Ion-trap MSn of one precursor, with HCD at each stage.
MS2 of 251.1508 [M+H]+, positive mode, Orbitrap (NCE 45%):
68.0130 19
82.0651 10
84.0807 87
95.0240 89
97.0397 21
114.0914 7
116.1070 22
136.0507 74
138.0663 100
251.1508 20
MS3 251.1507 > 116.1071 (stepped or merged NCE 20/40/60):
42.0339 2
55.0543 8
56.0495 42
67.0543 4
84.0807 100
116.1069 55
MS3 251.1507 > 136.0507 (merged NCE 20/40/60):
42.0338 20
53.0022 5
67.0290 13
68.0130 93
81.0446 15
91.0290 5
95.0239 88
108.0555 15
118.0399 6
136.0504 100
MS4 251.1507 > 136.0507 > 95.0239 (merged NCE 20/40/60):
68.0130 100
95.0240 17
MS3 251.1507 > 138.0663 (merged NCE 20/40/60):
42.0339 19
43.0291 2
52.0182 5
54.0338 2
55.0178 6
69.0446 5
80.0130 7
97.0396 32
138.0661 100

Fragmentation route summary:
C12H19N4O2+ -(C6H5N3O)-> C6H14NO+
C12H19N4O2+ -(C6H13NO)-> C6H6N3O+ -(C2H3N)-> C4H3N2O+
C12H19N4O2+ -(C6H11NO)-> C6H8N3O+
FORMULA	C12H18N4O2
SMILES	COC1CCCN(C(=O)c2cnc(C)nc2N)C1
NAME	5-(3-methoxypiperidine-1-carbonyl)-2-methylpyrimidin-4-amine
